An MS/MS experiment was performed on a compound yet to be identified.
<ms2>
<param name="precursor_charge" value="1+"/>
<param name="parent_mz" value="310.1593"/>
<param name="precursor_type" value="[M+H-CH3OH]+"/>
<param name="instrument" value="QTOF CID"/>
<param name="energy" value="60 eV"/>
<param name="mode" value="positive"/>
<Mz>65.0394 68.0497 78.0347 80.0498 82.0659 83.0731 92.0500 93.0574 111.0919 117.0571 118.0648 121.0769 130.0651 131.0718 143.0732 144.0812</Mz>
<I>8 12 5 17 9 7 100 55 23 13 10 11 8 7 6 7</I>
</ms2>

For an [M+H-CH3OH]+ ion, the uncharged species has mass 310.1593 + 31.0189 = 341.1782 Da.
formula_candidates=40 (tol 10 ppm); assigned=C16H27N3O3S; error=+2.7 ppm; rdbe=5
Fragment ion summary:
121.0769 C7H9N2+, loss of C8H15NO2S
117.0571 C8H7N+, loss of C7H17N2O2S
111.0919 C6H11N2+, loss of C9H13NO2S
93.0574 C6H7N+, loss of C9H17N2O2S
92.0500 C6H6N+, loss of C9H18N2O2S
80.0498 C5H6N+, loss of C10H18N2O2S
68.0497 C4H6N+, loss of C11H18N2O2S
Rough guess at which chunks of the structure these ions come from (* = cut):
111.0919 *CN1CCC(N*)CC1
93.0574 *Cc1ccccn1
92.0500 *Cc1ccccn1
80.0498 *c1ccccn1
What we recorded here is 1-methoxy-N-{1-[(pyridin-2-yl)methyl]piperidin-4-yl}butane-2-sulfonamide, with formula C16H27N3O3S and SMILES CCC(COC)S(=O)(=O)NC1CCN(Cc2ccccn2)CC1.
